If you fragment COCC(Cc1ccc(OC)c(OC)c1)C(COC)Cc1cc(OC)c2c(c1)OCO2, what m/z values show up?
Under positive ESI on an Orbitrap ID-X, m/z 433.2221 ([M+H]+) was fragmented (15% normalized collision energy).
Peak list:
m/e | 151.075 | 163.075 | 165.055 | 165.091 | 175.076 | 177.091 | 193.086 | 339.159 | 351.159 | 354.146 | 369.169
Relative intensity | 17 | 13 | 13 | 4 | 4 | 18 | 3 | 9 | 5 | 3 | 100
